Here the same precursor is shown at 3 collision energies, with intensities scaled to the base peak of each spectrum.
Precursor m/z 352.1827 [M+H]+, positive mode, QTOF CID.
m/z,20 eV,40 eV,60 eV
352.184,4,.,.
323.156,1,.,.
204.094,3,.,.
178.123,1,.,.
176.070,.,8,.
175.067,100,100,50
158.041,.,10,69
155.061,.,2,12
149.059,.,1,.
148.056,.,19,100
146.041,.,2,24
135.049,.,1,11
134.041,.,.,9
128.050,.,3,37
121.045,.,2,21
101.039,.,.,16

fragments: 175.067 C10H8FN2+; 158.041 C10H5FN+; 146.041 C9H5FN+; 101.039 C8H5+
formula: C21H22FN3O
smiles: Fc1ccccc1-c1n[nH]cc1CNCC1CCOC1c1ccccc1
name: {[3-(2-fluorophenyl)-1H-pyrazol-4-yl]methyl}({[(2R,3S)-2-phenyloxolan-3-yl]methyl})amine
